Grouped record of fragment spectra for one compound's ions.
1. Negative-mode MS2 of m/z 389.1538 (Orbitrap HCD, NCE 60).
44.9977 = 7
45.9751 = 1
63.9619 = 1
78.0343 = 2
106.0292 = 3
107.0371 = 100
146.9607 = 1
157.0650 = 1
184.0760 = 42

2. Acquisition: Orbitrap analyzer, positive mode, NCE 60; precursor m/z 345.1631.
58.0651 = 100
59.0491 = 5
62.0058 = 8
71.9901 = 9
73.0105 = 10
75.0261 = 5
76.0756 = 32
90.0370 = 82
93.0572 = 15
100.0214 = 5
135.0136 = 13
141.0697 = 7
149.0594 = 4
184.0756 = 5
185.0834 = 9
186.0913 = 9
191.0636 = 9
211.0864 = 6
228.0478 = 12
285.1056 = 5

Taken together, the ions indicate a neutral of 344.1556 from 389.1538 as [M+HCOO]-; 344.1558 from 345.1631 as [M+H]+.
formula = C19H24N2O2S
fragments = from the [M+H]+ precursor, 135.0136 C7H5NS+, 93.0572 C6H7N+, 90.0370 C3H8NS+, 76.0756 C3H10NO+, 58.0651 C3H8N+
smiles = CC(C)OCCCNC(=S)Nc1ccc(Oc2ccccc2)cc1
